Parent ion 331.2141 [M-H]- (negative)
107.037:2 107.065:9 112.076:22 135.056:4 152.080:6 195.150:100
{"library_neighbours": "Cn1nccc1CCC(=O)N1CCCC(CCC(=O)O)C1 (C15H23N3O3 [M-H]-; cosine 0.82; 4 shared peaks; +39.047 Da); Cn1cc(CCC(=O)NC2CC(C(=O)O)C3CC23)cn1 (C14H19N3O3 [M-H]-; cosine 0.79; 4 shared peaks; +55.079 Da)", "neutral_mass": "332.2212", "candidate_formulas": "C18H28N4O2 (+0.5 ppm), C18H36OS2 (+1.9 ppm), C13H28F4N4O (+4.4 ppm), C17H33ClN2O2 (-5.1 ppm); 14 CHNOPSFCl formulas within 10 ppm", "formula": "C18H28N4O2", "fragments": "195.150 C11H19N2O-; 152.080 C7H10N3O-; 112.076 C6H10NO-", "rdbe": "7", "smiles": "Cc1n[nH]c(C)c1CC(=O)N1CCCC(NC(=O)C2CCCC2)C1", "name": "N-[(3R)-1-[2-(3,5-dimethyl-1H-pyrazol-4-yl)acetyl]piperidin-3-yl]cyclopentanecarboxamide", "instrument": "Bruker timsTOF Pro 2", "collision_energy": "40 eV", "ccs": "178.6"}
